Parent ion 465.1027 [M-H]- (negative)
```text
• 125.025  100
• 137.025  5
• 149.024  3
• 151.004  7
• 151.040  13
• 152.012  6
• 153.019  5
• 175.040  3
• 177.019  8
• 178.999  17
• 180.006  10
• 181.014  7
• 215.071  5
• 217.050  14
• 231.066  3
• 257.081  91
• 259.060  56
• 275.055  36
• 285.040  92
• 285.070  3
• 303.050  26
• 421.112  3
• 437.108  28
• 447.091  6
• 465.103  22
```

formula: C21H22O12
fragments: 437.108 C20H21O11-; 303.050 C15H11O7-; 285.040 C15H9O6-; 275.055 C14H11O6-; 259.060 C14H11O5-; 257.081 C15H13O4-; 178.999 C8H3O5-; 125.025 C6H5O3-
instrument: Orbitrap ID-X
collision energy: NCE 30%
